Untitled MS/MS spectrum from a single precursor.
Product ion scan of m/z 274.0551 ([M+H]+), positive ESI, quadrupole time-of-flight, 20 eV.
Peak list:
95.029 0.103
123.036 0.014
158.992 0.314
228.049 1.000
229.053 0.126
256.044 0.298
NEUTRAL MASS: 273.0471
PRECURSOR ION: C11H13FNO4S+
FRAGMENTS: 256.044 C11H11FNO3S+; 228.049 C10H11FNO2S+; 158.992 C6H4FO2S+; 95.029 C6H4F+
NEUTRAL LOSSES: H2O (water) to 256.044, CH2O2 (formic acid (or H2O + CO)) to 228.049
FORMULA: C11H12FNO4S
RDBE: 6
GROUPS: carboxylic acid; sulfonamide; benzene ring; pyrrolidine; aryl fluoride
SMILES: O=C(O)C1CCN(S(=O)(=O)c2cccc(F)c2)C1
